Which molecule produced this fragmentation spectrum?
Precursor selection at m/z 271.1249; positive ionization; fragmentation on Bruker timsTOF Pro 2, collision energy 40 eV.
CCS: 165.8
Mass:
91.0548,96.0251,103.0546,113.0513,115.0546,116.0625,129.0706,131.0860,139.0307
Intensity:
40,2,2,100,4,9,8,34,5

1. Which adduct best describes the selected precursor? [M+H]+
2. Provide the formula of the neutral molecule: C16H15FN2O
3. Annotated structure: O=C(Nc1ccncc1F)C(c1ccccc1)C1CC1
